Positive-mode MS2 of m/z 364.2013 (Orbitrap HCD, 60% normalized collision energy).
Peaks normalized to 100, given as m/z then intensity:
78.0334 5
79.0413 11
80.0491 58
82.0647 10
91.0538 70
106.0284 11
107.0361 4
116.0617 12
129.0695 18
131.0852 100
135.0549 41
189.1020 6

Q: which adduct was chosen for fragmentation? [M+H]+
Neutral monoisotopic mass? 363.1947
Any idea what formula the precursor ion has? C22H26N3O2+
Q: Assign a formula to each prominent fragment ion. 131.0852 C10H11+, 91.0538 C7H7+, 80.0491 C5H6N+
Fragment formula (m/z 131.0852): C10H11+
m/z 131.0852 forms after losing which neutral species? C12H15N3O2
Formula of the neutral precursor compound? C22H25N3O2
rdbe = 12
Predicted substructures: amide, benzene ring, pyridine, piperidine
Structure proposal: Cc1ccccc1C1(C(=O)NC2CCN(C(=O)c3ccncc3)CC2)CC1
